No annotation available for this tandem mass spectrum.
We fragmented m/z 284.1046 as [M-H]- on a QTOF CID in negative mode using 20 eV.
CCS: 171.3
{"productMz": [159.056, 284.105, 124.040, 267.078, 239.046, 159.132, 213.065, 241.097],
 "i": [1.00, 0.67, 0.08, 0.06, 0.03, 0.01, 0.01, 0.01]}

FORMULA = C15H15N3O3
SMILES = NC(=O)C1CCC1C(=O)Nc1cc(-c2ccccc2)on1
